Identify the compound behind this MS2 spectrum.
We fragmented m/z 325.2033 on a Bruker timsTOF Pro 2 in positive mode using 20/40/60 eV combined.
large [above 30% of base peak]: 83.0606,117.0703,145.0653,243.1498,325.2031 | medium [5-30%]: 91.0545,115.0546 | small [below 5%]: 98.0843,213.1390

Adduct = [M+H]+
Neutral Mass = 324.1950
Formula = C19H24N4O
Smiles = CN1CCN(C(=O)c2cccc3c2CCC3)CC1c1nccn1C
